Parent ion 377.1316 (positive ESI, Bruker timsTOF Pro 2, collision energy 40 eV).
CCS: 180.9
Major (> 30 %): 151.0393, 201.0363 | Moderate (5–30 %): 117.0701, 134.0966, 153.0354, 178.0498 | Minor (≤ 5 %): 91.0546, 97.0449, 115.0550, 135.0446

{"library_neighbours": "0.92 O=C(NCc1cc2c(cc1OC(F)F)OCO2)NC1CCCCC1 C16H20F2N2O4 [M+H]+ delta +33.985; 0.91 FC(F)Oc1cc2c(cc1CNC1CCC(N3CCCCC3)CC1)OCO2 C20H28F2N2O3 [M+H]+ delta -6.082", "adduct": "[M+H]+", "neutral_mass": "376.1235", "formula": "C19H18F2N2O4", "fragments": "201.0363 C9H7F2O3+; 178.0498 C9H8NO3+; 151.0393 C8H7O3+", "diagnostic_ions": "135.0446 = methylenedioxybenzyl or methoxybenzoyl, 91.0546 = benzyl/tropylium", "smiles": "O=C(NCc1cc2c(cc1OC(F)F)OCO2)NCC1Cc2ccccc21"}
